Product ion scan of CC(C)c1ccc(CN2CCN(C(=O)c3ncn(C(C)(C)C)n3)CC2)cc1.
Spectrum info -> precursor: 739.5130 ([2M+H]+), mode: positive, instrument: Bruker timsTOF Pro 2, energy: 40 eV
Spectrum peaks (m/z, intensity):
370.260  100; 314.196  19; 180.089  9; 133.102  6
